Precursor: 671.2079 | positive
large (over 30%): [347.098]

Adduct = [2M+Na]+
Neutral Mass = 324.1086
Formula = C16H15F3N2O2
Instrument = Bruker timsTOF Pro 2
Collision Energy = stepped 20/40/60 eV
Ccs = 239.3
